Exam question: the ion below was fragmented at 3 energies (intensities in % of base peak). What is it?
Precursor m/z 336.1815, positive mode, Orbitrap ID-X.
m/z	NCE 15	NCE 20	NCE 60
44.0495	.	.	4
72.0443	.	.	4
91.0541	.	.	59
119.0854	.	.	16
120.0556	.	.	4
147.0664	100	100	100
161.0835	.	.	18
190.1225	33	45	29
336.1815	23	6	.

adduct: [M+H]+
fragments: 190.1225 C12H16NO+; 161.0835 C10H11NO+; 147.0664 C7H7N4+; 119.0854 C9H11+; 91.0541 C7H7+
formula: C19H21N5O
smiles: c1cn(CCNC(=O)C(CC)c2ccccc2)c(-c2ncccn2)n1
